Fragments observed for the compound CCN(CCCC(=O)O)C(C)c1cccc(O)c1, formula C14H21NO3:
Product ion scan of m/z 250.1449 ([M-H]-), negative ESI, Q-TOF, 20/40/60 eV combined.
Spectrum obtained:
peak 119.051 100
peak 130.088 38
peak 164.109 6
peak 232.135 5
peak 250.146 92
